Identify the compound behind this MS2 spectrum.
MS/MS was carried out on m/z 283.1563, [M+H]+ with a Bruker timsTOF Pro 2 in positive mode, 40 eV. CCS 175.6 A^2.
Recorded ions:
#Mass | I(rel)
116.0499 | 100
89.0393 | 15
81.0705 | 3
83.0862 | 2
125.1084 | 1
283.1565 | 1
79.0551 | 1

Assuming [M+H]+, what neutral mass results? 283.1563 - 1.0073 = 282.1490 Da.
Searched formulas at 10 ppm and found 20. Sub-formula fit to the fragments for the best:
C13H19FN4O2 -0.6 ppm, 100%
C14H23N2O2P -2.4 ppm, 100%
C16H18N4O +3.4 ppm, 100%
C13H22N4OS -8.5 ppm, 100%
C9H15FN10 +8.9 ppm, 100%
Coverage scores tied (C16H18N4O, C9H15FN10); formula set to C16H18N4O (+3.4 ppm, RDBE 10).
Fragments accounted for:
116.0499 C8H6N+, loss of C8H13N3O
89.0393 C7H5+, loss of C9H14N4O
Putative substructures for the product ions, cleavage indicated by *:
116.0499 *Cc1cccc(C#N)c1
89.0393 *Cc1cccc(*)c1
Answer: 3-{[(5-cyclohexyl-1,3,4-oxadiazol-2-yl)amino]methyl}benzonitrile; C16H18N4O; n1nc(NCc2cccc(C#N)c2)oc1C1CCCCC1
